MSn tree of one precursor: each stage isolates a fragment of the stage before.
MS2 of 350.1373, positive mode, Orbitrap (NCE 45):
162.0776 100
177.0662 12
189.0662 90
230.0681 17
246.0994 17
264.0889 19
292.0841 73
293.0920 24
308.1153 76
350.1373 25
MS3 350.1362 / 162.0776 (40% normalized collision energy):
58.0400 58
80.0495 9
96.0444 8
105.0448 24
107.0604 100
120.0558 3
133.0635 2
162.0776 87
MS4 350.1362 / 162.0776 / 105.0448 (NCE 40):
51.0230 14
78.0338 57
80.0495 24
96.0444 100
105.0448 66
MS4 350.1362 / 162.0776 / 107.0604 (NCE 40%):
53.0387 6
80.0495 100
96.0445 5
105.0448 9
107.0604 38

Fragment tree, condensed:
C17H16N7O2+, minus C10H8N2O2 gives C7H8N5+, minus CH3N3 gives C6H5N2+
C17H16N7O2+, minus C10H8N2O2 gives C7H8N5+, minus CHN3 gives C6H7N2+
Adduct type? [M+H]+
Suggest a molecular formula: C17H15N7O2
Give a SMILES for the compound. COc1cc2ncnc(-n3nc(-c4ccccn4)nc3N)c2cc1OC
